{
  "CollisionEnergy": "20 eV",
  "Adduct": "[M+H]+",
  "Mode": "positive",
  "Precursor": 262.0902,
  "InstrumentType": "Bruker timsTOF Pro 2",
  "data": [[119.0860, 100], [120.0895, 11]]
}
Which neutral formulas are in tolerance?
C8H14F3NO5 (+2.0 ppm), C14H15NO2S (+2.2 ppm), C9H16ClN5S (+5.5 ppm); 20 CHNOPSFCl formulas within 10 ppm
Formula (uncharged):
C14H15NO2S
Assign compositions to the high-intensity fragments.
119.0860 C9H11+
Going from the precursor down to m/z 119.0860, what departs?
C5H5NO2S
Degree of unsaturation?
8
Putative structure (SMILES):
Cc1cc(C)cc(CS(=O)(=O)c2ccccn2)c1
